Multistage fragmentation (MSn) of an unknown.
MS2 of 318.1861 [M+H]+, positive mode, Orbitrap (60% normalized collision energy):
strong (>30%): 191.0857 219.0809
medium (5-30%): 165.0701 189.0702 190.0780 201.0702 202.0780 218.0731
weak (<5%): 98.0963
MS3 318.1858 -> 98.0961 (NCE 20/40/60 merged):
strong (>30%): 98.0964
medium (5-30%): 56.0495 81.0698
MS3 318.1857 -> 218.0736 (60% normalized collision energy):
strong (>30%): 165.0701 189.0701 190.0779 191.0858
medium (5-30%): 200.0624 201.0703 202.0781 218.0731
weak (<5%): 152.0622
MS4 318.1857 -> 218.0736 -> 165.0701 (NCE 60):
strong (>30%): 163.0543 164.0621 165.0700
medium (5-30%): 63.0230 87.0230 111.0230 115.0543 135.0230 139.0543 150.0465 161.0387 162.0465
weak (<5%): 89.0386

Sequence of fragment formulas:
C22H24NO+ -(C16H12O)-> C6H12N+
C22H24NO+ -(C6H14N)-> C16H10O+ -(C3HO)-> C13H9+
Q: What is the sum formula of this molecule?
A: C22H23NO
Q: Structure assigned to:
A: (E/Z)-BCI
Q: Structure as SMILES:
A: O=C1C(=Cc2ccccc2)C(NC2CCCCC2)c2ccccc21
